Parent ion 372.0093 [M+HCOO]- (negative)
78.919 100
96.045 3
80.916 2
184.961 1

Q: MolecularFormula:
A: C13H14BrNO4
Q: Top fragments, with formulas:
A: 78.919 Br-
Q: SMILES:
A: COc1cc(Br)ccc1C(=O)N1CCC(C(=O)O)C1
Q: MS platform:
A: Bruker timsTOF Pro 2
Q: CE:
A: 60 eV
Q: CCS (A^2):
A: 177.3
